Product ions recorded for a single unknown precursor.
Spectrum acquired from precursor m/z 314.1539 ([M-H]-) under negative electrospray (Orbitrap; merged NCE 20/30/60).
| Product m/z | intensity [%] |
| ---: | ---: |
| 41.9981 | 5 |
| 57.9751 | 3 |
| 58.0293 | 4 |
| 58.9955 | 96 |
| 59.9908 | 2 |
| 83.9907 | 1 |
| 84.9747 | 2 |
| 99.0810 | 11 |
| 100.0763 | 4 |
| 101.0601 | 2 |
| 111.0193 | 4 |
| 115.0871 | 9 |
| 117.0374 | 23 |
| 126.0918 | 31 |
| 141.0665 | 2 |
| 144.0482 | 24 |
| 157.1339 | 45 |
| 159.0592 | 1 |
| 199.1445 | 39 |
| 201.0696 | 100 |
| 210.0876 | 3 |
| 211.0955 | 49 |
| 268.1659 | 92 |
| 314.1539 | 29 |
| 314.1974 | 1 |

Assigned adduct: [M-H]-. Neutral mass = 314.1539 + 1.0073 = 315.1612 Da.
Mass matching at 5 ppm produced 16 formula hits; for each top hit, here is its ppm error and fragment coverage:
C9H26ClN7OS +1.2 ppm, 65%
C14H25N3O3S -1.5 ppm, 100%
C8H26N7O2PS +1.7 ppm, 66%
Most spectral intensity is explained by C14H25N3O3S; it sits at -1.5 ppm with RDBE 4.
The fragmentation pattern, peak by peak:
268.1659 C13H22N3O3-, loss of CH2S
211.0955 C9H13N3O3-, loss of C5H11S
201.0696 C8H13N2O2S-, loss of C6H11NO
199.1445 C10H19N2O2-, loss of C4H5NOS
157.1339 C8H17N2O-, loss of C6H7NO2S
144.0482 C6H10NOS-, loss of C8H14N2O2
126.0918 C7H12NO-, loss of C7H12N2O2S
99.0810 C6H11O-, loss of C8H13N3O2S
58.9955 C2H3S-, loss of C12H21N3O3
Structural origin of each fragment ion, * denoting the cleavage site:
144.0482 *SCN(*)C(=O)C(C)(C)C
Match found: C14H25N3O3S / CC(=O)NCCCNC(=O)C1CSCN1C(=O)C(C)(C)C
